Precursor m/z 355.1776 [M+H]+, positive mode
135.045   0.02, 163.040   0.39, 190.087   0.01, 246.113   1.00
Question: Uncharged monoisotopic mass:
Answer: 354.1692
Question: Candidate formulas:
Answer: C15H30O7S (-2.5 ppm), C19H22N4O3 (+3.2 ppm), C10H27N8O2PS (-3.4 ppm), C16H26N4O3S (-6.3 ppm); 51 CHNOPSFCl formulas within 10 ppm
Question: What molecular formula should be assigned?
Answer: C19H22N4O3
Question: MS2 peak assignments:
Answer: 246.113 C14H16NO3+, 163.040 C9H7O3+
Question: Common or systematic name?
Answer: 4-cyclopropyl-1-{[(2S)-1-(2,3-dihydro-1,4-benzodioxine-6-carbonyl)pyrrolidin-2-yl]methyl}-1H-1,2,3-triazole
Question: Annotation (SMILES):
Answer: O=C(c1ccc2c(c1)OCCO2)N1CCCC1Cn1cc(C2CC2)nn1
Question: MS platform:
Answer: Bruker timsTOF Pro 2
Question: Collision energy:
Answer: 40 eV
Question: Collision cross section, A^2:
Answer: 185.4
